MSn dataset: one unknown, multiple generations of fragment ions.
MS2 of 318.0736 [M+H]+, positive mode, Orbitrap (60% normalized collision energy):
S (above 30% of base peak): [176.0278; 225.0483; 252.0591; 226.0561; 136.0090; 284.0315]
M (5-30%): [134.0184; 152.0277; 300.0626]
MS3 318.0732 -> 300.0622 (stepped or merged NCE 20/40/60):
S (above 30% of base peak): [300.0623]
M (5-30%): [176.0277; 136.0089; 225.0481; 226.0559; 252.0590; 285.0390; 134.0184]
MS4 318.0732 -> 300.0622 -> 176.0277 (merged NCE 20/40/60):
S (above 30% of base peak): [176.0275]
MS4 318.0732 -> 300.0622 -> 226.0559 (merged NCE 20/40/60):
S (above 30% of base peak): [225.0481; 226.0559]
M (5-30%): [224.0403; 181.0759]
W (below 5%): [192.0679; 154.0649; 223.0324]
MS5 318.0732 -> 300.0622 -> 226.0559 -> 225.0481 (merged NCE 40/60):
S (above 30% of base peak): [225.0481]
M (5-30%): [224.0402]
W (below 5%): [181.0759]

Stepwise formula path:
C15H16N3OS2+ -(H2O)-> C15H14N3S2+ -(C7H8S)-> C8H6N3S+
FORMULA: C15H15N3OS2
SMILES: CSc1ccc(C(O)CNc2ncnc3ccsc23)cc1
